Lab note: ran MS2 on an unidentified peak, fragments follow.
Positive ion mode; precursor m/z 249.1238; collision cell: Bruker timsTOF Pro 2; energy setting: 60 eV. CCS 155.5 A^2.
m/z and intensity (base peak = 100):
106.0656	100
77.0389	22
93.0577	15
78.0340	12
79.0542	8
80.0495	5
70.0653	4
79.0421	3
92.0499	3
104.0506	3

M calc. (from [M+H]+): 249.1238 - 1.0073 = 248.1165 Da
10 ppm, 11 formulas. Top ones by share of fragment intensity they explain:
C13H16N2O3 +1.7 ppm, 100%
C11H18F2N2S +2.6 ppm, 99%
C11H13FN6 -8.3 ppm, 100%
Both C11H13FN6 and C13H16N2O3 rationalize the MS/MS pattern to the same extent, and the correct formula is C13H16N2O3 (+1.7 ppm, RDBE 7).
The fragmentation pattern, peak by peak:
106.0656 C7H8N+, loss of C6H9NO3
93.0577 C6H7N+, loss of C7H10NO3
80.0495 C5H6N+, loss of C8H11NO3
78.0340 C5H4N+, loss of C8H13NO3
77.0389 C6H5+, loss of C7H12N2O3
The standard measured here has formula C13H16N2O3 and structure O=C(O)C1CCCN1C(=O)CCc1ccncc1.
Stereochemistry: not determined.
